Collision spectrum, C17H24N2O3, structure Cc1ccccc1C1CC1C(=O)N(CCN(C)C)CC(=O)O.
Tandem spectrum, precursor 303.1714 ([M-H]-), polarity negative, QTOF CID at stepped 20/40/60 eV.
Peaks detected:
122.061 (0.02), 129.072 (0.05),
156.058 (0.05), 157.066 (1.00),
157.102 (0.02), 159.081 (0.03),
172.113 (0.03), 188.108 (0.17),
214.124 (0.21), 259.182 (0.24),
303.172 (0.80)
Collision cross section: 181.3
